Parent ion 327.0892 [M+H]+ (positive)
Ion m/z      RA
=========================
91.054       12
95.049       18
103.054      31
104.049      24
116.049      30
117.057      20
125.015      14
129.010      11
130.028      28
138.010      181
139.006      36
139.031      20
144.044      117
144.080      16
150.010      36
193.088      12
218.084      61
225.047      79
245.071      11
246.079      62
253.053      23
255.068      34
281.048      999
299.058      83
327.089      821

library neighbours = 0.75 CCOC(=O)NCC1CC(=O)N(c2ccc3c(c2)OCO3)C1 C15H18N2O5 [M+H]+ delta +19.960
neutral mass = 326.0822
formula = C18H15ClN2O2
smiles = CCOC(=O)c1cn(-c2ccc(Cl)cc2)nc1-c1ccccc1
instrument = Orbitrap ID-X
collision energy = NCE 20/45/60 merged
